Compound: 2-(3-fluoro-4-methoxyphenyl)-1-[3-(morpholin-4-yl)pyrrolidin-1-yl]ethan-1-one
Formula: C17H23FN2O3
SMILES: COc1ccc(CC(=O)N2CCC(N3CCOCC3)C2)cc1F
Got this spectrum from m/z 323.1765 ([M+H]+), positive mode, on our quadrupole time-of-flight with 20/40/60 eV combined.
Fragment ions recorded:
m/z;intensity;ion
70.0660;0.038;C4H8N+
77.0392;0.027;
100.0761;0.024;C5H10NO+
105.0343;0.027;
112.0763;0.040;C6H10NO+
128.1014;0.020;
129.1030;0.088;C6H13N2O+
139.0562;0.520;C8H8FO+
140.1078;0.021;C8H14NO+
157.1343;0.065;C8H17N2O+
236.1089;0.277;C13H15FNO2+
295.1462;0.076;C15H20FN2O3+
323.1770;1.000;C17H24FN2O3+
Collision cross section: 167.0
